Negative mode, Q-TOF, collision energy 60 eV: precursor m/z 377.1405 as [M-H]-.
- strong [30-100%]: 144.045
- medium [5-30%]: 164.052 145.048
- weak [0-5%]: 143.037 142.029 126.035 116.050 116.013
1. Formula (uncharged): C21H19FN4O2
2. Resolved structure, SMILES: c1(C(=O)Nc2cc(-c3ccccc3C)nn2C)cc2c(cc1F)NC(=O)CC2
